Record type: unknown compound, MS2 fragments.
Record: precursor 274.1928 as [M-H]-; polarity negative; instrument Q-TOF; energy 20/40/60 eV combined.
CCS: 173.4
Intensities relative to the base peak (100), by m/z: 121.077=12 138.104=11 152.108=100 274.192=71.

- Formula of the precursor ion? C16H24N3O-
- Major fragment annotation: 152.108 C9H14NO-, 138.104 C7H12N3-, 121.077 C7H9N2-
- Identify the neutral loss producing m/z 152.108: C7H10N2
- What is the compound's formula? C16H25N3O
- Which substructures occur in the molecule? amide; imidazole
- Which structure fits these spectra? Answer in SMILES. CC(C)C(NC(=O)CC1CC2CCC1C2)c1ncc[nH]1
